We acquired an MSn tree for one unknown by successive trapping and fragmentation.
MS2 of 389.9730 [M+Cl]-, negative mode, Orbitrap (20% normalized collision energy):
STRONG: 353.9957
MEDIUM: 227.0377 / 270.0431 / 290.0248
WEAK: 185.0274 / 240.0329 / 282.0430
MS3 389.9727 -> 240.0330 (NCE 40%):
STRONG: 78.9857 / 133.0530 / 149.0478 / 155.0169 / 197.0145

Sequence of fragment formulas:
C12H15Cl3NO5S- -(C2H5Cl3O)-> C10H10NO4S-
Question: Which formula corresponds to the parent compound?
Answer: C12H15Cl2NO5S
Question: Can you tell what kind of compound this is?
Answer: Benzene and substituted derivatives / Benzenesulfonyl compounds
Question: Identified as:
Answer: thiamphenicol
Question: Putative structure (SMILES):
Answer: CS(=O)(=O)c1ccc(C(O)C(CO)NC(=O)C(Cl)Cl)cc1
